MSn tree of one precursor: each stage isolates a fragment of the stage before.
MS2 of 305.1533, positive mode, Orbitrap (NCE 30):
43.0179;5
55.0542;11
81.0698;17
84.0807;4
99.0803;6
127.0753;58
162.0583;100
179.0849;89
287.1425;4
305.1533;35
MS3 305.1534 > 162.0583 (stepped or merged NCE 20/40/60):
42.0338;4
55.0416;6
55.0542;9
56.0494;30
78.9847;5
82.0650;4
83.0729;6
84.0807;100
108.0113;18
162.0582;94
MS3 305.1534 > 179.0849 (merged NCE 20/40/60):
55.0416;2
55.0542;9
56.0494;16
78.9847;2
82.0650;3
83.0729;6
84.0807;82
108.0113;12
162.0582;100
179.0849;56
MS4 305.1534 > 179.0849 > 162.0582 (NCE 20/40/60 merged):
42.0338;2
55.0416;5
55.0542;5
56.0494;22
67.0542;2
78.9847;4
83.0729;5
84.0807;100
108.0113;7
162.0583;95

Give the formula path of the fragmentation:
C13H25N2O4S+ -(C7H13NO2)-> C6H12NO2S+
C13H25N2O4S+ -(C7H10O2)-> C6H15N2O2S+ -(H3N)-> C6H12NO2S+
- Which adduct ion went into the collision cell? [M+H]+
- Neutral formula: C13H24N2O4S
- Annotated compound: N-(1-methanesulfonylpiperidin-3-yl)-2-methyloxane-4-carboxamide
- SMILES: CC1CC(C(=O)NC2CCCN(S(C)(=O)=O)C2)CCO1
